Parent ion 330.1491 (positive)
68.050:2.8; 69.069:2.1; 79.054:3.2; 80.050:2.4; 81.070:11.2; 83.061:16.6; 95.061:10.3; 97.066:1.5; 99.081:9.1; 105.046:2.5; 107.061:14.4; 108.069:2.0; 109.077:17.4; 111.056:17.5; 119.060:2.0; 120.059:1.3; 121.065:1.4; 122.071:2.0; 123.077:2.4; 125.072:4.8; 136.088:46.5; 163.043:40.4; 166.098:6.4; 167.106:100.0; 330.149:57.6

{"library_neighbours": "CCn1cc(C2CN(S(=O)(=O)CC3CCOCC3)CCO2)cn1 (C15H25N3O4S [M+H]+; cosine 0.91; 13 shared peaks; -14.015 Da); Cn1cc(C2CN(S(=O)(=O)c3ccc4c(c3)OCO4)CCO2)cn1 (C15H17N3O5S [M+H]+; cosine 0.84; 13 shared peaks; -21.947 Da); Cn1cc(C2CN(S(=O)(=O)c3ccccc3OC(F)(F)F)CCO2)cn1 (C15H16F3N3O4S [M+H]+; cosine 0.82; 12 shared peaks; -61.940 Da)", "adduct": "[M+H]+", "formula": "C14H23N3O4S", "smiles": "Cn1cc(C2CN(S(=O)(=O)CC3CCOCC3)CCO2)cn1", "name": "2-(1-methyl-1H-pyrazol-4-yl)-4-[(oxan-4-yl)methanesulfonyl]morpholine", "instrument": "Bruker timsTOF Pro 2", "collision_energy": "stepped 20/40/60 eV", "ccs": "180.2"}
